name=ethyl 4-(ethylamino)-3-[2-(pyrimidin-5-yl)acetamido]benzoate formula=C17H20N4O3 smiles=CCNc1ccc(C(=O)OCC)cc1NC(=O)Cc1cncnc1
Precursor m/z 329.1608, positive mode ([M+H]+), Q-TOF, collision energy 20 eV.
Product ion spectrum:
          mz  Rel. Int. %          ion
======================================
     329.162            3  C17H21N4O3+
     283.120          100  C15H15N4O2+
     209.129           30  C11H17N2O2+
     163.087            3    C9H11N2O+
     121.040           18     C6H5N2O+
Ion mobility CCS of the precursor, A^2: 184.5
